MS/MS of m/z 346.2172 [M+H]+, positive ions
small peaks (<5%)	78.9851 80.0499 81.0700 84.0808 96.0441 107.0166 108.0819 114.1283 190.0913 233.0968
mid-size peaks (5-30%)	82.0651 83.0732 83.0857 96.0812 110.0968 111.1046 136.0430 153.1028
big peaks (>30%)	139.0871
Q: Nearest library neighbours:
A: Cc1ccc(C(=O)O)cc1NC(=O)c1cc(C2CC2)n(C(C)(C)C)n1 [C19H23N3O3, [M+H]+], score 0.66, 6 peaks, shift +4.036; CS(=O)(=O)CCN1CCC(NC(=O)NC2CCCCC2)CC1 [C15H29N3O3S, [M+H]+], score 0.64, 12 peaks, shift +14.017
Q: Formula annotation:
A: C16H31N3O3S
Q: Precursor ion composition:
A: C16H32N3O3S+
Q: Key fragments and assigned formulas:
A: 153.1028 C8H13N2O+; 139.0871 C7H11N2O+; 136.0430 C4H10NO2S+; 96.0812 C6H10N+; 83.0857 C6H11+
Q: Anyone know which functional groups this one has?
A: sulfone; tertiary amine; urea; piperidine
Q: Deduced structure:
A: CN(CC1CCCC1)C(=O)NC1CCN(CCS(C)(=O)=O)CC1
Q: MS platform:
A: Bruker timsTOF Pro 2
Q: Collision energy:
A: 60 eV
